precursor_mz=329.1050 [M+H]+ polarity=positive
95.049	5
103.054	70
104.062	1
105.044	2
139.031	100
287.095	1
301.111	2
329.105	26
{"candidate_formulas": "C13H22F2O3S2 (-0.4 ppm), C18H17ClN2O2 (-0.4 ppm), C14H18FN2O4P (-3.3 ppm); 31 CHNOPSFCl formulas within 5 ppm", "formula": "C18H17ClN2O2", "fragments": "139.031 C8H8Cl+, 103.054 C8H7+", "smiles": "O=C1CC(NCCc2ccccc2Cl)C(=O)N1c1ccccc1", "instrument": "Orbitrap ID-X", "collision_energy": "NCE 20/30/60 merged"}
